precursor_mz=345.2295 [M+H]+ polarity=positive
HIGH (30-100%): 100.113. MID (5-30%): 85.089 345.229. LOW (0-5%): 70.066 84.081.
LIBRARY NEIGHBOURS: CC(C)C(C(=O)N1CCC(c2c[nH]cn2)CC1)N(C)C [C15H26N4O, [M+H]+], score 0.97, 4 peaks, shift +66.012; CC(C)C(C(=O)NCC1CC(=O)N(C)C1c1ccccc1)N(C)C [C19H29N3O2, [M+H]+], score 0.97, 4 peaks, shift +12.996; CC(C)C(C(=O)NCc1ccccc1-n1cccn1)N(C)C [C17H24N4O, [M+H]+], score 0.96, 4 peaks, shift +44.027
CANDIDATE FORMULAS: C19H28N4O2 (+2.9 ppm), C19H36OS2 (+4.3 ppm), C14H29ClN8 (+5.4 ppm); 22 CHNOPSFCl formulas within 10 ppm
FORMULA: C19H28N4O2
SMILES: CC(C)C(C(=O)N1CCC(n2c(=O)[nH]c3ccccc32)CC1)N(C)C
INSTRUMENT: Bruker timsTOF Pro 2
COLLISION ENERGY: 20/40/60 eV combined
CCS: 181.2
